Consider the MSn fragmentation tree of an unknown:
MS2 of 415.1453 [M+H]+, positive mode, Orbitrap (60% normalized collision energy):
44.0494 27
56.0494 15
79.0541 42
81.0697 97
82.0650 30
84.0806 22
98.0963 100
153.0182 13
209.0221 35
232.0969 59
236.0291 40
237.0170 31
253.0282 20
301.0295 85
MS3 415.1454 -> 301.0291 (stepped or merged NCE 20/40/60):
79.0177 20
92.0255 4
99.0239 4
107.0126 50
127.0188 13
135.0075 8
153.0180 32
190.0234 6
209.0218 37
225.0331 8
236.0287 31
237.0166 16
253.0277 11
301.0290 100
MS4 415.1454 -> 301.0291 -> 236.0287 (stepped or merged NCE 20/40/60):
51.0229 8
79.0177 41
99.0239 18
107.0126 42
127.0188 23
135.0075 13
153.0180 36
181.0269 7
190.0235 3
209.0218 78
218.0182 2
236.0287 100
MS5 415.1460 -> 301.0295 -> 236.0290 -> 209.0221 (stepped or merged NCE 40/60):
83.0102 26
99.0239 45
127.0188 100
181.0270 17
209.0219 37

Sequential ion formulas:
C17H21F6N2O3+ -(C6H14N2)-> C11H7F6O3+
Formula	C17H20F6N2O3
Class	Benzenoids > Benzene and substituted derivatives > Benzoic acids and derivatives
Smiles	O=C(NCC1CCCCN1)c1cc(OCC(F)(F)F)ccc1OCC(F)(F)F
Name	flecainide
